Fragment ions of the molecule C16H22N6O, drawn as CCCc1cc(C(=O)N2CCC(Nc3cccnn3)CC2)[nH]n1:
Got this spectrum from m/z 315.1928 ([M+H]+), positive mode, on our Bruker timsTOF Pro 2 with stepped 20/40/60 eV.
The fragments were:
major, >30%: 137.0720,315.1938
moderate, 5-30%: 96.0562,108.0326,179.1301,220.1455,232.1202
minor, <5%: 84.0814,166.0985,297.1837
CCS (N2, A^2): 175.2
